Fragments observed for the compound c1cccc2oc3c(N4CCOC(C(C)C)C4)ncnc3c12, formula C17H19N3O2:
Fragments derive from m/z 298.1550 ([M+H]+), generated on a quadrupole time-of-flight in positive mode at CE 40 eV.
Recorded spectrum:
strong (>30%): 185.070 212.082 [C12H10N3O+] 298.155 [C17H20N3O2+]
medium (5-30%): 158.058 171.056 [C10H7N2O+] 184.064 198.068 [C11H8N3O+]
weak (<5%): 130.066 170.049 [C10H6N2O+] 225.093 226.098 [C13H12N3O+]
